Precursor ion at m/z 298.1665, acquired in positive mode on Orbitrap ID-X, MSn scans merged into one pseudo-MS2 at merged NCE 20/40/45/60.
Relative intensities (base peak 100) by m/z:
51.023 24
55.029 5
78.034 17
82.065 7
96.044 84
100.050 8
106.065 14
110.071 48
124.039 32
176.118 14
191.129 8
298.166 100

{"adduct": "[M+H]+", "formula": "C16H19N5O", "precursor_ion": "C16H20N5O+", "smiles": "O=C(c1ccccn1)N1CCC(c2nnc3n2CCC3)CC1"}
